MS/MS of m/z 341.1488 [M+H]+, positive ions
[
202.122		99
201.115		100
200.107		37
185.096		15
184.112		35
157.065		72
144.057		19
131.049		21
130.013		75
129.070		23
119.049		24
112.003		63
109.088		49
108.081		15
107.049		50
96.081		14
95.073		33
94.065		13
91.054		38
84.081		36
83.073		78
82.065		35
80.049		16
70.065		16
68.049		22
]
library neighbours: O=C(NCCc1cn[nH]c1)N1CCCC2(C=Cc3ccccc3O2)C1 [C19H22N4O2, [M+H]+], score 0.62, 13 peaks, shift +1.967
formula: C19H20N2O4
precursor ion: C19H21N2O4+
rdbe: 11
smiles: CCOc1nc(C(=O)N2CCCC3(C=Cc4ccccc4O3)C2)co1
instrument: Orbitrap ID-X
collision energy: 60% (normalized)
